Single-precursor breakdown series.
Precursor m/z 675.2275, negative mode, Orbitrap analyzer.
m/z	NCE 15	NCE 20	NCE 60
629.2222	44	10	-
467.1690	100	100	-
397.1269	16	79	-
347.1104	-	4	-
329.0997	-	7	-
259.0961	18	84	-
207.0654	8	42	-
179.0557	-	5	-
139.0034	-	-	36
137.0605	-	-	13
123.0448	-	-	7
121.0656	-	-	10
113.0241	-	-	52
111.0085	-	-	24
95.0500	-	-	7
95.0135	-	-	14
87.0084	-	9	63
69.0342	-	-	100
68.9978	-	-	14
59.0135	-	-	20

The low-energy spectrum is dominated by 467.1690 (C26H27O8-), the high-energy spectrum by 69.0342 (C4H5O-).
Precursor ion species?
[M+HCOO]-
Annotated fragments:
629.2222 C32H37O13-; 467.1690 C26H27O8-; 397.1269 C22H21O7-; 259.0961 C15H15O4-; 207.0654 C11H11O4-; 139.0034 C6H3O4-; 137.0605 C8H9O2-; 121.0656 C8H9O-
From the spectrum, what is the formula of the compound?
C32H38O13
Best-matching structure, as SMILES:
C(COC(=O)CC1C(C(=O)OCCc2ccc(O)cc2)=COC(OC2OC(CO)C(O)C(O)C2O)C1=CC)c1ccc(O)cc1
